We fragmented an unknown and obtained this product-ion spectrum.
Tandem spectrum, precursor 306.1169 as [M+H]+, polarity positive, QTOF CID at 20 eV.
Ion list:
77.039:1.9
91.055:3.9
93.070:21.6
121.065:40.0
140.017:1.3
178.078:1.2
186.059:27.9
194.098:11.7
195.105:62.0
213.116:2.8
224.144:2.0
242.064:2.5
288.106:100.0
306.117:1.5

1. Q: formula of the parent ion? C16H20NO3S+
2. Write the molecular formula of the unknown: C16H19NO3S
3. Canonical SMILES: CCS(=O)(=O)c1ccccc1NCc1ccccc1CO
4. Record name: [2-({[2-(ethanesulfonyl)phenyl]amino}methyl)phenyl]methanol
